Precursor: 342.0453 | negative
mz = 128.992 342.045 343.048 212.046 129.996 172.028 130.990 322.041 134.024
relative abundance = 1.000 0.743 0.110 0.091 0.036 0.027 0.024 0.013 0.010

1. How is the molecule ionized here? [M-H]-
2. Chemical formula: C17H11ClFN3O2
3. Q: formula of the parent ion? C17H10ClFN3O2-
4. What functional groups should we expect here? amide, benzene ring, aryl fluoride, aryl chloride
5. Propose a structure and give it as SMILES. O=C(Nc1cccc(Oc2cnccn2)c1)c1cc(Cl)ccc1F
6. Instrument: Bruker timsTOF Pro 2
7. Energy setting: 20/40/60 eV combined
8. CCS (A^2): 182.2
